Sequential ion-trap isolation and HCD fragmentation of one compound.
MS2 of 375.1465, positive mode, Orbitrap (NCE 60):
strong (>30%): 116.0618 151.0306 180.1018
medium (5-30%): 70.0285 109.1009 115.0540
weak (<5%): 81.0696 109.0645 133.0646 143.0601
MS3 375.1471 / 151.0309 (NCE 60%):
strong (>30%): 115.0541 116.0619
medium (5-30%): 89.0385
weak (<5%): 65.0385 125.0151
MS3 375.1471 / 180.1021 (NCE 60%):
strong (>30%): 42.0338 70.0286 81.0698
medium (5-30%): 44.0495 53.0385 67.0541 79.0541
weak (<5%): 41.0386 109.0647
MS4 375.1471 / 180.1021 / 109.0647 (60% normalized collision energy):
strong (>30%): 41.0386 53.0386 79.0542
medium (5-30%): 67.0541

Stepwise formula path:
C20H24ClN2O3+, minus C11H16N2O3 gives C9H8Cl+
C20H24ClN2O3+, minus C10H10ClNO gives C10H14NO2+, minus C3H5NO gives C7H9O+
1. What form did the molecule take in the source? [M+H]+
2. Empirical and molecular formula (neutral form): C20H23ClN2O3
3. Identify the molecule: N-(5-chloro-2,3-dihydro-1H-inden-1-yl)-2-(1,3-dioxo-octahydro-1H-isoindol-2-yl)propanamide
4. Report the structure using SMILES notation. CC(C(=O)NC1CCc2cc(Cl)ccc21)N1C(=O)C2CCCCC2C1=O
